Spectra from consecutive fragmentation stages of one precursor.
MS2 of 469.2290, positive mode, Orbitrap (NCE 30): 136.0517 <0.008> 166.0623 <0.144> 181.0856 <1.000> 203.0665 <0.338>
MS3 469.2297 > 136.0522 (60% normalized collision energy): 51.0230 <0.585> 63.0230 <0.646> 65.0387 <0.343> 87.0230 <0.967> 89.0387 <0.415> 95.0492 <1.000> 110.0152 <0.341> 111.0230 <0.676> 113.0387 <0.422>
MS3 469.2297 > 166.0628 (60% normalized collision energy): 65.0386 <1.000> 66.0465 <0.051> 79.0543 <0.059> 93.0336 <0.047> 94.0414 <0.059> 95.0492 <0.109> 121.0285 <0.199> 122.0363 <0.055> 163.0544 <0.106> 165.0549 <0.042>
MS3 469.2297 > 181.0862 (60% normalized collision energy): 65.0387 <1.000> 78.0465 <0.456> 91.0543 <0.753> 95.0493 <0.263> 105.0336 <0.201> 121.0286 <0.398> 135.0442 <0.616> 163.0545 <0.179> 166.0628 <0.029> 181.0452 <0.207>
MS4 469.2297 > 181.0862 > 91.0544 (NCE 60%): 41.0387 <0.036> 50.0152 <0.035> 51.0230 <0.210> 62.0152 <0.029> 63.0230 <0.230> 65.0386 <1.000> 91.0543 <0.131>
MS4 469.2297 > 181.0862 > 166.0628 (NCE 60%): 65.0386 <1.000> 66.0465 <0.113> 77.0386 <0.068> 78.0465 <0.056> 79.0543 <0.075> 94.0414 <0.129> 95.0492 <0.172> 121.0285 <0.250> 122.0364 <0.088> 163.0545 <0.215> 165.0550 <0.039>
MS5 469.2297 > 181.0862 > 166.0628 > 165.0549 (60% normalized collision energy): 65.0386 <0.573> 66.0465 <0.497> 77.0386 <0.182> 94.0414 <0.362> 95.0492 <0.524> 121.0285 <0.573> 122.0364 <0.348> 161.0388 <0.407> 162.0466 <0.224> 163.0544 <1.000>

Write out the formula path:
C27H31F2N2O3+ -(C19H23F2N2O)-> C8H8O2+
C27H31F2N2O3+ -(C18H21F2N2)-> C9H10O3+
C27H31F2N2O3+ -(C17H18F2N2)-> C10H13O3+ -(C3H6O3)-> C7H7+
C27H31F2N2O3+ -(C17H18F2N2)-> C10H13O3+ -(CH3)-> C9H10O3+ -(H)-> C9H9O3+
Adduct	[M+H]+
Formula	C27H30F2N2O3
Smiles	c1(C(c2ccc(F)cc2)N2CCN(Cc3ccc(OC)c(OC)c3OC)CC2)ccc(F)cc1
Name	lomerizine
